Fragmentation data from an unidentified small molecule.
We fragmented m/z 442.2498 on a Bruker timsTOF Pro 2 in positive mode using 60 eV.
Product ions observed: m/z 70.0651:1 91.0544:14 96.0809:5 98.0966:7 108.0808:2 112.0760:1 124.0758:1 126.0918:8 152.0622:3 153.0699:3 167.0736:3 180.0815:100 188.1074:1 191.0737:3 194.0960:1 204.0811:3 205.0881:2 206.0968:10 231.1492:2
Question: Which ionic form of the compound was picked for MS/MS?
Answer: [M+H]+
Question: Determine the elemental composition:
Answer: C28H31N3O2
Question: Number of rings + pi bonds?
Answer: 15
Question: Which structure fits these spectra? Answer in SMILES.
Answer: c12ccccc1n(CC(O)CN1CCC(C(=O)NCc3ccccc3)CC1)c1ccccc21
Question: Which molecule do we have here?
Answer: N-benzyl-1-[3-(9H-carbazol-9-yl)-2-hydroxypropyl]piperidine-4-carboxamide
